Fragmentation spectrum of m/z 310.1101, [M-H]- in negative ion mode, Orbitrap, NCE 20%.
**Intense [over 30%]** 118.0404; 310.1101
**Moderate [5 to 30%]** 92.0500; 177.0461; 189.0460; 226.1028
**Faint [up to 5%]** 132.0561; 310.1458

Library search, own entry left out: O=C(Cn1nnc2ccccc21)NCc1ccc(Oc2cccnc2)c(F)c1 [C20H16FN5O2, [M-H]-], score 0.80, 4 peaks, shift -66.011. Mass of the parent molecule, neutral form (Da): 311.1182. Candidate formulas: C19H13N5 (+0.9 ppm), C12H23Cl2N3O2 (+2.1 ppm), C12H19F2NO6 (-2.1 ppm), C16H14FN5O (-2.8 ppm), C13H23F2NOS2 (-4.9 ppm); 19 CHNOPSFCl formulas within 5 ppm. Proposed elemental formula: C16H14FN5O. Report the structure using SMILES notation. c1(F)ccc(C(C)=NNC(=O)Cn2nc3ccccc3n2)cc1.
